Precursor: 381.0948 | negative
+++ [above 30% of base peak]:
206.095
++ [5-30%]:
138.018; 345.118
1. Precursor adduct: [M+Cl]-
2. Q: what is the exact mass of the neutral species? 346.1241
3. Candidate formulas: C11H22Cl2F2N6 (+0.8 ppm), C13H24F2O6S (-2.2 ppm), C17H16F2N4O2 (+3.7 ppm), C14H23ClN4O2S (+6.9 ppm); 77 CHNOPSFCl formulas within 10 ppm
4. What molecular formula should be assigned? C17H16F2N4O2
5. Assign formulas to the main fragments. 345.118 C17H15F2N4O2-; 206.095 C10H12N3O2-
6. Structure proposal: N#Cc1cc(F)c(C(=O)NCC2CCCOC2c2ccn[nH]2)c(F)c1
7. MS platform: Bruker timsTOF Pro 2
8. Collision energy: 20 eV
9. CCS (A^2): 182.4
